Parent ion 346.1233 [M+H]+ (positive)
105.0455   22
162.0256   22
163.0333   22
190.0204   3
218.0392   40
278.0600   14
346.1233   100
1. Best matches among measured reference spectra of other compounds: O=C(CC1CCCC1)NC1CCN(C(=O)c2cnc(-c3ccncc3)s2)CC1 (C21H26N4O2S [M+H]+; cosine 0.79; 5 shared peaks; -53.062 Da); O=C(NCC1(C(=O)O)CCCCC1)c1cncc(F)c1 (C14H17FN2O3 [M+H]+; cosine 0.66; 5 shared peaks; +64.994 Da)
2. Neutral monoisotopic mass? 345.1147
3. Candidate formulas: C12H14F3N7O2 (-0.2 ppm), C14H26ClF2NS2 (-0.9 ppm), C17H19N3O3S (+3.8 ppm), C12H20ClN7OS (+6.3 ppm); 68 CHNOPSFCl formulas within 10 ppm
4. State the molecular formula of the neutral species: C17H19N3O3S
5. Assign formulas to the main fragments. 218.0392 C10H8N3OS+, 163.0333 C8H7N2S+, 162.0256 C8H6N2S+
6. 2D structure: COC(=O)CN(C(=O)c1cnc(-c2ccncc2)s1)C1CCCC1
7. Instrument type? Bruker timsTOF Pro 2
8. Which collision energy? 20/40/60 eV combined
9. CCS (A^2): 191.2
